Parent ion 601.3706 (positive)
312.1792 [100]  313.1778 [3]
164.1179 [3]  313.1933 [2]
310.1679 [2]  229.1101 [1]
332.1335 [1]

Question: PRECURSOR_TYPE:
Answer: [2M+Na]+
Question: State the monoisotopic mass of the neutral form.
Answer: 289.1903
Question: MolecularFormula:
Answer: C15H23N5O
Question: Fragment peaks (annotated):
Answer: 312.1792 C15H23N5NaO+
Question: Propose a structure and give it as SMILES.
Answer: CC(C)(C)c1nnc(CN2CCCC(c3ccn[nH]3)C2)o1
Question: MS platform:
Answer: Bruker timsTOF Pro 2
Question: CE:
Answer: 20/40/60 eV combined
Question: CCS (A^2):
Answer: 240.4
